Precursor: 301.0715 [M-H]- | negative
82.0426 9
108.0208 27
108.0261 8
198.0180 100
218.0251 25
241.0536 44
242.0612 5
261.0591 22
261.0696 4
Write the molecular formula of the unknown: C12H10F4N4O. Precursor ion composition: C12H9F4N4O-. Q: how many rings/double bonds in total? 8. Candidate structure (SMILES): O=C(Nc1cc[nH]n1)NC(c1ccc(F)cc1)C(F)(F)F. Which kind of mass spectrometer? Bruker timsTOF Pro 2. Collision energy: 20 eV. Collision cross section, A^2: 160.4.
